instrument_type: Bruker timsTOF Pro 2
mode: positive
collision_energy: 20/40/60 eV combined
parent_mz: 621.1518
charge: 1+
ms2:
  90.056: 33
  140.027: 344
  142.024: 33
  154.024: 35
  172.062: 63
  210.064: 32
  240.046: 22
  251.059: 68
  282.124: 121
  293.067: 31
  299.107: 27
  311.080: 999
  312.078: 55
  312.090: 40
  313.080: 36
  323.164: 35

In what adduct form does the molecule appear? [2M+H]+. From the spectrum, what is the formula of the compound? C14H15ClN2O4. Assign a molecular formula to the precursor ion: C28H31Cl2N4O8+. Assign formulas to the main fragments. 251.059 C12H12ClN2O2+, 140.027 C7H7ClN+, 90.056 C3H8NO2+. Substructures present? carboxylic acid, amide, lactam, benzene ring, aryl chloride. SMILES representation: O=C(O)CCNC(=O)C1CC(=O)N(c2ccc(Cl)cc2)C1.
